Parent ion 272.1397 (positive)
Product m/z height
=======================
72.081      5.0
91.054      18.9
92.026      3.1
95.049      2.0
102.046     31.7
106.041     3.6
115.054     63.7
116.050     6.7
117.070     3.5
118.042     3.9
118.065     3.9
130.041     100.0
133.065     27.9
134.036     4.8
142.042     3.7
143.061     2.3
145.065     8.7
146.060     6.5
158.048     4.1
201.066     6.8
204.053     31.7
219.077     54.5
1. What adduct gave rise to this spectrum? [M+H]+
2. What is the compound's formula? C15H17N3O2
3. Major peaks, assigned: 201.066 C11H9N2O2+, 91.054 C7H7+, 72.081 C4H10N+
4. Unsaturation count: 9
5. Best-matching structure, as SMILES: COc1ccccc1-c1cc(C(=O)N2CC(C)C2)[nH]n1
6. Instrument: Orbitrap ID-X
7. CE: NCE 60%
